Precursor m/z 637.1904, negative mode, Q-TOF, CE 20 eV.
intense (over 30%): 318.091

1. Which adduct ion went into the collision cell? [2M-H]-
2. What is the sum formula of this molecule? C15H17N3O3S
3. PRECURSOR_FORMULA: C30H33N6O6S2-
